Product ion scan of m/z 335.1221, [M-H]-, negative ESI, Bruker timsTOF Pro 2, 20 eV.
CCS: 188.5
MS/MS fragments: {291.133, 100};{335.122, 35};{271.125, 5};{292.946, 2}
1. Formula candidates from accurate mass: C17H18F2N2O3 (+2.5 ppm), C9H23ClF2N6OS (-5.0 ppm), C13H25N2O4PS (+6.3 ppm); 64 CHNOPSFCl formulas within 10 ppm
2. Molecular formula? C17H18F2N2O3
3. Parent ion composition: C17H17F2N2O3-
4. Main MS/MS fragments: 291.133 C16H17F2N2O-, 271.125 C16H16FN2O-
5. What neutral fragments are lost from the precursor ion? CO2 (carbon dioxide) to 291.133
6. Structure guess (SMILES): O=C(O)c1coc(CN2CCC(C(F)c3ccccc3F)CC2)n1
